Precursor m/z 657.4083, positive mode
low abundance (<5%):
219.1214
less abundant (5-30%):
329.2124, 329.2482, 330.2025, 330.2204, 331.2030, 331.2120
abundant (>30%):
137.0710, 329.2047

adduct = [2M+H]+
formula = C17H24N6O
smiles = CCc1nn(C)cc1C(=O)N1CCCC(c2nncn2C2CC2)C1
name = 3-(4-cyclopropyl-4H-1,2,4-triazol-3-yl)-1-(3-ethyl-1-methyl-1H-pyrazole-4-carbonyl)piperidine
instrument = Bruker timsTOF Pro 2
collision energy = stepped 20/40/60 eV
ccs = 250.4
